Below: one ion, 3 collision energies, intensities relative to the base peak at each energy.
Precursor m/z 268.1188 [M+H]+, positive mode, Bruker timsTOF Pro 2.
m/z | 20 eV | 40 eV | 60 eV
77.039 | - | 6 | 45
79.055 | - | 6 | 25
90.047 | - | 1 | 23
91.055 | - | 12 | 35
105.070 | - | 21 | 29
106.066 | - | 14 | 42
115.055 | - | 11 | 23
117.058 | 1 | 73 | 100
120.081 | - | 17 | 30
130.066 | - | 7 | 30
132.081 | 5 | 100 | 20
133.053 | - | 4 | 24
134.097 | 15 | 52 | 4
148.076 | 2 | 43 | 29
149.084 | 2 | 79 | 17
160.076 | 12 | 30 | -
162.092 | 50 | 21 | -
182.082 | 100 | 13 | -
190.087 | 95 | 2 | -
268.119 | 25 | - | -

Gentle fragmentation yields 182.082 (C9H12NO3+) as the main ion, while stronger fragmentation makes 117.058 (C8H7N+) the main ion.
1. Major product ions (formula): 190.087 C11H12NO2+, 182.082 C9H12NO3+, 162.092 C10H12NO+, 160.076 C10H10NO+, 149.084 C9H11NO+, 148.076 C9H10NO+, 134.097 C9H12N+, 133.053 C8H7NO+
2. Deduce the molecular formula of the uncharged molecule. C13H17NO5
3. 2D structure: COC(C)C(=O)Nc1ccc(OCC(=O)O)cc1C
4. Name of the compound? 2-[4-(2-methoxypropanamido)-3-methylphenoxy]acetic acid
